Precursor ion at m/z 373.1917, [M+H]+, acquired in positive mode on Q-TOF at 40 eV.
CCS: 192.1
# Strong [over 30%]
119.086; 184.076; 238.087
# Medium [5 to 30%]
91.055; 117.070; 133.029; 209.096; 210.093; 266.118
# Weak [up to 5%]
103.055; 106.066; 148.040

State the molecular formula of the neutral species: C24H24N2O2. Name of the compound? N1-methyl-N3-[2-(2-methylphenyl)ethyl]-N1-phenylbenzene-1,3-dicarboxamide. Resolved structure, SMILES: Cc1ccccc1CCNC(=O)c1cccc(C(=O)N(C)c2ccccc2)c1.
